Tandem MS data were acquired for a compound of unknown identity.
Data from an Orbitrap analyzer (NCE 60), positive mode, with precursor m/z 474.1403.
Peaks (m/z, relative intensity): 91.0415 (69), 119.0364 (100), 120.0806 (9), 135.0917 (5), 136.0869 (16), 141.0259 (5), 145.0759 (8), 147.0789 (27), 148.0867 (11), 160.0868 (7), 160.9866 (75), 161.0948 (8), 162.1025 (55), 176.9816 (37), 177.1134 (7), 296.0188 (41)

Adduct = [M+H]+
Formula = C22H21F2N5O3S
Smiles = Nc1nccc(C2CCCN(C(=O)c3cccc(NS(=O)(=O)c4ccc(F)c(F)c4)c3)C2)n1
